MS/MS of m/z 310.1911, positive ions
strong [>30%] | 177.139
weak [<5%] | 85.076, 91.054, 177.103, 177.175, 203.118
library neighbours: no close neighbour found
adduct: [M+H]+
neutral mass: 309.1841
candidate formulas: C19H23N3O (-0.9 ppm), C11H27N5O3S (+1.2 ppm), C11H25ClFN7 (-1.9 ppm), C12H20FN9 (+4.1 ppm); 7 CHNOPSFCl formulas within 5 ppm
formula: C19H23N3O
diagnostic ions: 91.054 = benzyl/tropylium
smiles: Cc1cccc(NC(=O)N2CCN(Cc3ccccc3)CC2)c1
instrument: Orbitrap ID-X
collision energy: NCE 20%
